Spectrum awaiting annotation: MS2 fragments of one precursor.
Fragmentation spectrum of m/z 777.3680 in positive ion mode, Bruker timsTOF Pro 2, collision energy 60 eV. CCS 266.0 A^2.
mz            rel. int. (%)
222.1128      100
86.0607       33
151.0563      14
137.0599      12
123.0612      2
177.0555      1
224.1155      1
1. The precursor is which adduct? [2M+H]+
2. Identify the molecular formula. C21H25FN2O4
3. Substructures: amide; methoxy; secondary amine; benzene ring; aryl fluoride
4. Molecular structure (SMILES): CCNC(=O)COc1ccc(CNC2CCOc3ccc(F)cc32)cc1OC
